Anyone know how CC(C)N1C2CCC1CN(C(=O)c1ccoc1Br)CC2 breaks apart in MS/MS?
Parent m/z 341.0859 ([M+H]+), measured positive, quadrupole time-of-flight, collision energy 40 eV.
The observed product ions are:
172.924|100 110.097|22 341.087|8 299.040|7 84.082|5 282.013|4 152.144|3 201.102|3 126.128|3 98.097|3 93.070|3 201.950|2 82.066|2
Ion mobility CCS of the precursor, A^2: 164.4
